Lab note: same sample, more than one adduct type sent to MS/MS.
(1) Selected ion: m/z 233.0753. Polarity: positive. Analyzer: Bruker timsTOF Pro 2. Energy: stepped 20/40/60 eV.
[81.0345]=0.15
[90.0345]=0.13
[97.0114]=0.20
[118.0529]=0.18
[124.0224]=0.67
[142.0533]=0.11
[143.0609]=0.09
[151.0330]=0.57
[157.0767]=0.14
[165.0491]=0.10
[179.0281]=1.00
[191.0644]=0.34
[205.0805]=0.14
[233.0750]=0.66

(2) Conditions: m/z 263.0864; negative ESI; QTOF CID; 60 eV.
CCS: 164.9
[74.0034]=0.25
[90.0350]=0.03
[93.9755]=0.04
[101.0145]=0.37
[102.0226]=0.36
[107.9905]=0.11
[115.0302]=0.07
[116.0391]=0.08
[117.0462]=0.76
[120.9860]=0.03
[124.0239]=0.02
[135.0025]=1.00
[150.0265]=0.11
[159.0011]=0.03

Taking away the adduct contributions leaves 264.0942 from 233.0753 as [M+H-CH3OH]+, 264.0937 from 263.0864 as [M-H]-.
1. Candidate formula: C13H16N2O2S
2. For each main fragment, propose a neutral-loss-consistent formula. from the [M-H]- precursor, 150.0265 C7H6N2S-, 135.0025 C6H3N2S-, 120.9860 C5HN2S-, 107.9905 C5H2NS-
3. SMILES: C1CC1C(OC)C(=O)Nc1sc(CC)cc1C#N
4. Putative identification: N-(3-cyano-5-ethylthiophen-2-yl)-2-cyclopropyl-2-methoxyacetamide
